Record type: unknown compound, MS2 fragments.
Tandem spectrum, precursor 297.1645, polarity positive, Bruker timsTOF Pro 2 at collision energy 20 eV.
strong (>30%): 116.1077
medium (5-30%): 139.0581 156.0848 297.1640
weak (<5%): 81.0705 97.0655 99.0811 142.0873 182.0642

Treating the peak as [M+H]+ leaves a neutral of 297.1645 - 1.0073 = 296.1572 Da.
A 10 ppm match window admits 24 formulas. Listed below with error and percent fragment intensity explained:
C12H25FN2O3S +0.8 ppm, 81%
C15H24N2O2S +4.6 ppm, 100%
C12H20N6O3 -8.3 ppm, 90%
C8H21FN8OS +9.8 ppm, 100%
Result: C15H24N2O2S (+4.6 ppm, RDBE 5). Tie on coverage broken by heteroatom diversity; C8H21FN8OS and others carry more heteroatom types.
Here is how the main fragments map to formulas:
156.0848 C8H14NS+, loss of C7H11NO2
142.0873 C7H12NO2+, loss of C8H13NS
139.0581 C8H11S+, loss of C7H14N2O2
116.1077 C6H14NO+, loss of C9H11NOS
99.0811 C6H11O+, loss of C9H14N2OS
97.0655 C6H9O+, loss of C9H16N2OS
81.0705 C6H9+, loss of C9H16N2O2S
What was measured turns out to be Cc1ccc(CC(C)NC(=O)NCCC2CCCO2)s1, i.e. C15H24N2O2S.
